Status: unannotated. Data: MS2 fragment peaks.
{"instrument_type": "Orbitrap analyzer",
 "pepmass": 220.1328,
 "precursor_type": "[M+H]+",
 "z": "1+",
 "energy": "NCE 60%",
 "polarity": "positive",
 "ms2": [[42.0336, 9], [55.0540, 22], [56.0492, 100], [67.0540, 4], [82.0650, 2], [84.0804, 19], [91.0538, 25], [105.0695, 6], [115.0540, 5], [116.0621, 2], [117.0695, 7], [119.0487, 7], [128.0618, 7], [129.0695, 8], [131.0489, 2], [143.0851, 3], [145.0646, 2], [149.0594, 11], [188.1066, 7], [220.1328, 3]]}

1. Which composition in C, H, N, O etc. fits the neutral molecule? C13H17NO2
2. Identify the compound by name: Methyl 3-(piperidin-4-yl)benzoate
3. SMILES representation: COC(=O)c1cccc(C2CCNCC2)c1
